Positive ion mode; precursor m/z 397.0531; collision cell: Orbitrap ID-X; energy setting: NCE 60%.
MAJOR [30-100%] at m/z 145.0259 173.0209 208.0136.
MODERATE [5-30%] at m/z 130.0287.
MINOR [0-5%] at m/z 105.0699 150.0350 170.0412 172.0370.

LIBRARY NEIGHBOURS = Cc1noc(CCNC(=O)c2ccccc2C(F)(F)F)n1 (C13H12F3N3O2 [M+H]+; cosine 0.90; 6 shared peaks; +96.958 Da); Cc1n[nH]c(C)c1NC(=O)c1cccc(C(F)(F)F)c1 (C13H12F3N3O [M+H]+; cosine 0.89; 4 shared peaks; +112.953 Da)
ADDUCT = [M+H]+
FORMULA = C16H11ClF6N2O
FRAGMENTS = 208.0136 C8H6ClF3N+, 173.0209 C8H4F3O+, 145.0259 C7H4F3+
CLASS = Benzenoids > Benzene and substituted derivatives > Trifluoromethylbenzenes
SMILES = O=C(NCCc1ncc(C(F)(F)F)cc1Cl)c1ccccc1C(F)(F)F
NAME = Fluopyram
